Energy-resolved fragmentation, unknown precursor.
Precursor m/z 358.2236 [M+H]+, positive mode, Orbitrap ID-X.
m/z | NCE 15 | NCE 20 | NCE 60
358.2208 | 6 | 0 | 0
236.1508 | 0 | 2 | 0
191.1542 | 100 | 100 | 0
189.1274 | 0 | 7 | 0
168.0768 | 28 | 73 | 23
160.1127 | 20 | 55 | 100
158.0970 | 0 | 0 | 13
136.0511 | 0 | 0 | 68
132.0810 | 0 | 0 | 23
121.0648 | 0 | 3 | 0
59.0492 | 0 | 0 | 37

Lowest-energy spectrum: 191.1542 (C12H19N2+) on top. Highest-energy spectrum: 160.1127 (C11H14N+) on top.
{"fragments": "191.1542 C12H19N2+, 168.0768 C7H10N3O2+, 160.1127 C11H14N+, 158.0970 C11H12N+, 136.0511 C6H6N3O+, 132.0810 C9H10N+, 59.0492 C3H7O+", "formula": "C19H27N5O2", "smiles": "c1(N2CCCC(N(C)C(=O)Nc3ccn(CCOC)n3)C2)ccccc1"}
